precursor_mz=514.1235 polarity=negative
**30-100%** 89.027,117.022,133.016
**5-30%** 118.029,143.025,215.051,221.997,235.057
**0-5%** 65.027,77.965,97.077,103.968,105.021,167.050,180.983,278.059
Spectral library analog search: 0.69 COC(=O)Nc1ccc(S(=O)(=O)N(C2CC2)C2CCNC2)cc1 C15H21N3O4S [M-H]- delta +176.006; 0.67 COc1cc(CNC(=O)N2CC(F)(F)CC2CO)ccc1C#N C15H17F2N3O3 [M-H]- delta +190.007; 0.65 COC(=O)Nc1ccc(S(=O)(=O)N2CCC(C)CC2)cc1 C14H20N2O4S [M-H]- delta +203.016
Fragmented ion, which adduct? [M-H]-
If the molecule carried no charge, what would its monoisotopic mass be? 515.1326
Deduce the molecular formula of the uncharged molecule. C25H23F2N3O5S
Best-matching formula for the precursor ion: C25H22F2N3O5S-
Fragment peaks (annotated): 118.029 C7H4NO-, 117.022 C7H3NO-, 97.077 C5H9N2-, 89.027 C6H3N-, 77.965 NO2S-
double_bond_equivalents: 15
Inferred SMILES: c1cc(OC(F)F)ccc1-c1cccc(Oc2ccc(C#N)cc2S(=O)(=O)NC(=O)NC(C)(C)C)c1
MS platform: Orbitrap ID-X
CE: NCE 60%
